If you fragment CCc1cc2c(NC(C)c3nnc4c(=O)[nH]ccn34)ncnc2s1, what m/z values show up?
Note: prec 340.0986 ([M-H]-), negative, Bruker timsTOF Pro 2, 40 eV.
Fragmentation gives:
[m=108.021;h=54 | m=124.022;h=2 | m=135.031;h=27 | m=161.047;h=100 | m=162.013;h=5 | m=163.021;h=19 | m=178.045;h=88]
CCS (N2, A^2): 191.0
